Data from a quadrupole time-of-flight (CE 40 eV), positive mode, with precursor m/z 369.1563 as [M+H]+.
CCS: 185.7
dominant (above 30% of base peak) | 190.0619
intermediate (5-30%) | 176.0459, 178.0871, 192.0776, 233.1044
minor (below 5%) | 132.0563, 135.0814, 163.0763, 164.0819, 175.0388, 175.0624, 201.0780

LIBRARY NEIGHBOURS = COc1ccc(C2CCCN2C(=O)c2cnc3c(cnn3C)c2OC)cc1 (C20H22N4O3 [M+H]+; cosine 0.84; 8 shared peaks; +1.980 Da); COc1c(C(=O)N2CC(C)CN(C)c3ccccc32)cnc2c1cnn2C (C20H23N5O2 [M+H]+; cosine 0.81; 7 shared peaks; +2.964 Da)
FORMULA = C19H20N4O4
FRAGMENTS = 233.1044 C11H13N4O2+; 192.0776 C9H10N3O2+; 190.0619 C9H8N3O2+; 178.0871 C10H12NO2+; 176.0459 C8H6N3O2+; 175.0624 C8H7N4O+; 164.0819 C8H10N3O+; 163.0763 C10H11O2+
SMILES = O(C)c1ccc2c(c1)OCCN(C(=O)c1cnc3c(cnn3C)c1OC)C2
NAME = 8-methoxy-4-{4-methoxy-1-methyl-1H-pyrazolo[3,4-b]pyridine-5-carbonyl}-2,3,4,5-tetrahydro-1,4-benzoxazepine
